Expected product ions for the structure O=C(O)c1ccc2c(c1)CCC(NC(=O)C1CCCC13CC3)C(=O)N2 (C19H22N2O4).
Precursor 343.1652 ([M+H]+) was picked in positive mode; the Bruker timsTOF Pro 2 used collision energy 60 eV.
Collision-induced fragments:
- large (over 30%): 95.0858 [C7H11+] 132.0817 [C9H10N+] 150.0558 [C8H8NO2+] 176.0708 [C10H10NO2+]
- medium (5 to 30%): 93.0699 [C7H9+] 105.0717 [C8H9+] 115.0542 [C9H7+] 117.0594 [C8H7N+] 130.0650 [C9H8N+] 131.0715 158.0603 [C10H8NO+]
- small (up to 5%): 67.0540 [C5H7+] 79.0542 [C6H7+] 91.0549 [C7H7+] 122.0597 [C7H8NO+] 174.0565 [C10H8NO2+]
